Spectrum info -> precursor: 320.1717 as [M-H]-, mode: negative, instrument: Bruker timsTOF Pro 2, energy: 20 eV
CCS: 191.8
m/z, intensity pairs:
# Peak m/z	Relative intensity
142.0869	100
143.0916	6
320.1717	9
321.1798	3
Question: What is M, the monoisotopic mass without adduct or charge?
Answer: 321.1801
Question: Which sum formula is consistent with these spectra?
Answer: C15H23N5O3
Question: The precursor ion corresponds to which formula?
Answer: C15H22N5O3-
Question: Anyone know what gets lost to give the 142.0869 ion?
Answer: C8H10N4O
Question: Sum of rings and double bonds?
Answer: 7
Question: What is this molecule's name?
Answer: 2-[1-({[2-(dimethylamino)pyrimidin-4-yl]methyl}carbamoyl)piperidin-3-yl]acetic acid
Question: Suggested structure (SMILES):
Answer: CN(C)c1nccc(CNC(=O)N2CCCC(CC(=O)O)C2)n1
